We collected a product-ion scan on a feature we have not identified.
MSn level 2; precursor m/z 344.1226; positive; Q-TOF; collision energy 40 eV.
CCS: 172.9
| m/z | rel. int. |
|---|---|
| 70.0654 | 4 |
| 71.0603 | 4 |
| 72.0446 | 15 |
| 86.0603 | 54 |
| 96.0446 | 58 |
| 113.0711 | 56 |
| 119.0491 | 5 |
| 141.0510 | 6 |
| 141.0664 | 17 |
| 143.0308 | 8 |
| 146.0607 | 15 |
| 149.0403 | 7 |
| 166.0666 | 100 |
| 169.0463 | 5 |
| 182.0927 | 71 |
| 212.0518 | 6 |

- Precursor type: [M+H]+
- what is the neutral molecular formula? C15H16F3N3O3
- Which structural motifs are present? urea, benzene ring, trifluoromethyl
- Canonical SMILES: Cc1noc(C)c1NC(=O)NCCOc1ccccc1C(F)(F)F
